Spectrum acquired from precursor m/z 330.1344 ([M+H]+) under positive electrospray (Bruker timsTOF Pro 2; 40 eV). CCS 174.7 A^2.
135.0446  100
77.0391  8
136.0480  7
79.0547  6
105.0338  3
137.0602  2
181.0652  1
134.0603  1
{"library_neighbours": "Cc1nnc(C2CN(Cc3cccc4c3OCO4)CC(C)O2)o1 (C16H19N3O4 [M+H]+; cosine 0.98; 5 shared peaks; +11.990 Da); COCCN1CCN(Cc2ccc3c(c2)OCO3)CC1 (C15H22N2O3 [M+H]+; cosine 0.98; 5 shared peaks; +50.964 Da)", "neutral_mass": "329.1263", "formula": "C18H19NO5", "groups": "ester; phenol; methoxy; tertiary amine; benzene ring", "smiles": "C(c1cccc2c1OCO2)N(C)C(C(=O)OC)c1cccc(O)c1", "name": "methyl 2-{[(1,3-dioxaindan-4-yl)methyl](methyl)amino}-2-(3-hydroxyphenyl)acetate"}
